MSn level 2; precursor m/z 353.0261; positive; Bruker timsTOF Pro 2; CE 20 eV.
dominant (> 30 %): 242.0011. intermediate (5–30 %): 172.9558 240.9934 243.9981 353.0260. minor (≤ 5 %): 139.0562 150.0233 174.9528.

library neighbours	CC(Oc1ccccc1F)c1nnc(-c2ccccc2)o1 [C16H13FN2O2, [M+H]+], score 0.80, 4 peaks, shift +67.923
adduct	[M+H]+
formula	C16H11Cl2FN2O2
fragments	240.9934 C10H7Cl2N2O+
smiles	Fc1ccccc1OC(C)c1nnc(-c2ccc(Cl)cc2Cl)o1
